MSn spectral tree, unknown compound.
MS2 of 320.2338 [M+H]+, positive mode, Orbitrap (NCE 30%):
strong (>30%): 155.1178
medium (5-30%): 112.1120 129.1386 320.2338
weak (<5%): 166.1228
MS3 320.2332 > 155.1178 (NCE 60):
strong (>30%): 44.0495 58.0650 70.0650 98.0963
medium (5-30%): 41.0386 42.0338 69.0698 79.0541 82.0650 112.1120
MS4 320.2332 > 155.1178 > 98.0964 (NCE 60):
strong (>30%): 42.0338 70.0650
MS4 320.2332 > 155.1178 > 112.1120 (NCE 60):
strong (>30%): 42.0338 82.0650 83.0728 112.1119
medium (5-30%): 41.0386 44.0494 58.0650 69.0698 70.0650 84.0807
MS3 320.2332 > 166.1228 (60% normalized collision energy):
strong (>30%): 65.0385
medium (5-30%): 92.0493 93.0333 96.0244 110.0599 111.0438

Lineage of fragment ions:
C18H30N3O2+ -(C10H15NO)-> C8H15N2O+ -(C2H3NO)-> C6H12N+
C18H30N3O2+ -(C10H15NO)-> C8H15N2O+ -(CHNO)-> C7H14N+
C18H30N3O2+ -(C8H14N2O)-> C10H16NO+
1. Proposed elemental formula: C18H29N3O2
2. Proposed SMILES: CCCCOc1ccc(NC(=O)NCC2CCN(C)CC2)cc1
